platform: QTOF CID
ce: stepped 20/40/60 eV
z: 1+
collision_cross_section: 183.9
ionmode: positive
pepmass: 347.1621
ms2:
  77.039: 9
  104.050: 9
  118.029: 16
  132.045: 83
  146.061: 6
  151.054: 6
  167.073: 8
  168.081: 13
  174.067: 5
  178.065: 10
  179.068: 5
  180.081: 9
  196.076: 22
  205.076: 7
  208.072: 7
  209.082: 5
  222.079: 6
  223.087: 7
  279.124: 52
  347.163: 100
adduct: [M+H]+
formula: C19H18N6O
smiles: C(c1cccc(NC(=O)c2ccc3c(c2)nnn3CC)c1)n1ccnc1
